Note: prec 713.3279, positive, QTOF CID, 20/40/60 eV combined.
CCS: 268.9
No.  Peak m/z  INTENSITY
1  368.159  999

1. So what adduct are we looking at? [2M+Na]+
2. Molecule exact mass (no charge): 345.1689
3. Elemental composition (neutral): C18H23N3O4
4. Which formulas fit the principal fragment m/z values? 368.159 C18H23N3NaO4+
